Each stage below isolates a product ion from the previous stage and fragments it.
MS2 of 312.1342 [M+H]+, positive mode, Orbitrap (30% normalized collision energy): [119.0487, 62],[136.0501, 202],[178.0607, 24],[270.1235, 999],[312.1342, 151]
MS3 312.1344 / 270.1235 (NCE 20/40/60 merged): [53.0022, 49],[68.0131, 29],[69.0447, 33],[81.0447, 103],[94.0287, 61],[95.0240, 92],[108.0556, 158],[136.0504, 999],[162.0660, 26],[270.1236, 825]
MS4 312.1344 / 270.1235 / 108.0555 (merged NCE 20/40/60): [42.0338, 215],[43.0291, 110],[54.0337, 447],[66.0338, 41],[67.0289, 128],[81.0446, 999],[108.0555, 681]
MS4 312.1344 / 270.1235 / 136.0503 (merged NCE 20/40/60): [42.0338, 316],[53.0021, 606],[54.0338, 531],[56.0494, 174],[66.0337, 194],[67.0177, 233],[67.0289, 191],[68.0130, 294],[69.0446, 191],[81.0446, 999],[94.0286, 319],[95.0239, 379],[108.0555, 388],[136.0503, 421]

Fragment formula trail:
C17H18N3O3+, minus C2H2O gives C15H16N3O2+, minus C10H10O2 gives C5H6N3+
C17H18N3O3+, minus C2H2O gives C15H16N3O2+, minus C9H10O gives C6H6N3O+
Anyone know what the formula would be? C17H17N3O3. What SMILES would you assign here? O=C1CC(c2ccc(OC)cc2)Cc2nc(NC(C)=O)ncc21. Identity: N-[7-(4-methoxyphenyl)-5-oxo-7,8-dihydro-6H-quinazolin-2-yl]acetamide.
